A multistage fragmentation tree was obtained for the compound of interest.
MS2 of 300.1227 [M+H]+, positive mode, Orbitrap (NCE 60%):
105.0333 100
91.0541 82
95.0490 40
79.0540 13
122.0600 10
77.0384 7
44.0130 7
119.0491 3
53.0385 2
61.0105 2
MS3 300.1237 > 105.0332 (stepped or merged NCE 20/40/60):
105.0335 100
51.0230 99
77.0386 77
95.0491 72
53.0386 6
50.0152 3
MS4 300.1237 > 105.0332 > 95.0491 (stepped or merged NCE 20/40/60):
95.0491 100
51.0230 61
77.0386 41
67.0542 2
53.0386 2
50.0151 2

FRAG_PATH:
C17H18NO4+ -(C10H13NO3)-> C7H5O+
1. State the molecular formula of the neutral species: C17H17NO4
2. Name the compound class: Benzenoids > Benzene and substituted derivatives > Benzoic acids and derivatives
3. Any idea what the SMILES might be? COC(=O)C(O)C(NC(=O)c1ccccc1)c1ccccc1
